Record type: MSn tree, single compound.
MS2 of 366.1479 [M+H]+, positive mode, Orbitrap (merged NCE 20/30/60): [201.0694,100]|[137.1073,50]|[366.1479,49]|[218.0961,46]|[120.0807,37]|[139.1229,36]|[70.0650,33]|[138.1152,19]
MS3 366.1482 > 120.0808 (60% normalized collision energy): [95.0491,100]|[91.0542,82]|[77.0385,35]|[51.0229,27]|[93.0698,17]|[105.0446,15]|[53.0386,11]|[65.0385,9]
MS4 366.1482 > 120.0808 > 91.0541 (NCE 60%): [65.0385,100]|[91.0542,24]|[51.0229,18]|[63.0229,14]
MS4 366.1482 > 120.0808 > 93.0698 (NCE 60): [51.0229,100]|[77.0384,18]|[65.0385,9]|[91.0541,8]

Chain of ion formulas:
C17H24N3O4S+ -(C9H14N2O4S)-> C8H10N+ -(CH3N)-> C7H7+
C17H24N3O4S+ -(C9H14N2O4S)-> C8H10N+ -(CHN)-> C7H9+
Question: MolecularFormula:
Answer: C17H23N3O4S
Question: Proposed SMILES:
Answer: CCc1nn(C)c(CC)c1S(=O)(=O)NC(C(=O)O)c1cccc(C)c1
